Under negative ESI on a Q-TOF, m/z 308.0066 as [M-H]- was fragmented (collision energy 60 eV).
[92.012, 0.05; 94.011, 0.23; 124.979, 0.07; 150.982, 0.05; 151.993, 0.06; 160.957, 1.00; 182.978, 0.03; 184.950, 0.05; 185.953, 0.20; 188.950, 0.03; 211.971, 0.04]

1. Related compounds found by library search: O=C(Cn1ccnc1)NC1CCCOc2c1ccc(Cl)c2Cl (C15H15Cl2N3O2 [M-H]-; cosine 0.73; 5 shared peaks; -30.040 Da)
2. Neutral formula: C12H11Cl2F2NO2
3. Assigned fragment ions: 211.971 C9HClF2NO-, 160.957 C6H3Cl2O-, 150.982 C7H2ClNO-, 124.979 C6H2ClO-, 94.011 C2H2F2NO-
4. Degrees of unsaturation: 6
5. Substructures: amide; benzene ring; aryl chloride
6. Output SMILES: O=C(NC1CCCOc2c1ccc(Cl)c2Cl)C(F)F
